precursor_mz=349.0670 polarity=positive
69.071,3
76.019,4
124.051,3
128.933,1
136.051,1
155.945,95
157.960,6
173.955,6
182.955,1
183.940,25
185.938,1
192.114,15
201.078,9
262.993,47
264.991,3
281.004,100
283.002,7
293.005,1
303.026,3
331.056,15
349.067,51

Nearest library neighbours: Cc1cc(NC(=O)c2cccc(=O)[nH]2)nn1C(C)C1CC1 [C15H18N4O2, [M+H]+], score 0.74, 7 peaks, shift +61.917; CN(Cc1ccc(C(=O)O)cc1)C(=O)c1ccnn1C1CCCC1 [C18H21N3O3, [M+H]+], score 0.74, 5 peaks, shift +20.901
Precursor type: [M+H]+
Q: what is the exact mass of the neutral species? 348.0586
Elemental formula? C15H17BrN4O
Parent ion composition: C15H18BrN4O+
Annotated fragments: 331.056 C15H16BrN4+; 281.004 C10H10BrN4O+; 262.993 C10H8BrN4+; 201.078 C10H9N4O+; 192.114 C10H14N3O+; 183.940 C6H3BrNO+; 157.960 C5H5BrN+; 155.945 C5H3BrN+
Can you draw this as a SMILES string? Cc1cc(NC(=O)c2ncccc2Br)nn1C(C)C1CC1
MS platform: Bruker timsTOF Pro 2
Collision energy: 20/40/60 eV combined
CCS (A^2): 174.1
